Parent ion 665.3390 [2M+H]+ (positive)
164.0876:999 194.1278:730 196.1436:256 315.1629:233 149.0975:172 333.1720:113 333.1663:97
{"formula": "C17H21FN4O2", "smiles": "COCCn1cc(NC2CCCN(c3ccccc3F)C2=O)cn1", "instrument": "Bruker timsTOF Pro 2", "collision_energy": "60 eV", "ccs": "243.2"}
